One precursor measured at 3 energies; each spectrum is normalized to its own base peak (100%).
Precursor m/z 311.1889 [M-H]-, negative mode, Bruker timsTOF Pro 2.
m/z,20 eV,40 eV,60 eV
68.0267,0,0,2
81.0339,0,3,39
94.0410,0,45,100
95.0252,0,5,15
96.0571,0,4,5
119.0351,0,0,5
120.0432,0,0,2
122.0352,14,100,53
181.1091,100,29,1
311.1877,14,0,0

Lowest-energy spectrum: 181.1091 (C8H13N4O-) on top. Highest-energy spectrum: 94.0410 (C4H4N3-) on top.
Q: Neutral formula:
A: C18H24N4O
Q: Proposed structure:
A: C1c2ccccc2CCC1N(CCC)C(=O)CCc1nnc[nH]1
